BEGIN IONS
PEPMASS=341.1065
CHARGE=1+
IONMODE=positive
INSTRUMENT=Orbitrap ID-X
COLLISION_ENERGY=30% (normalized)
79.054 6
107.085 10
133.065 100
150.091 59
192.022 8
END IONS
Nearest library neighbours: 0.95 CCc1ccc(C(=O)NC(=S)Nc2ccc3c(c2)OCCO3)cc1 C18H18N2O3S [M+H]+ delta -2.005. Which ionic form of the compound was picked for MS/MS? [M+H]+. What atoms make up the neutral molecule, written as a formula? C17H16N4O2S. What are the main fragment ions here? 192.022 C8H6N3OS+; 150.091 C9H12NO+; 133.065 C9H9O+; 107.085 C8H11+; 79.054 C6H7+. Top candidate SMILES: CCc1ccc(C(=O)NC(=S)Nc2ccc3[nH]c(=O)[nH]c3c2)cc1.
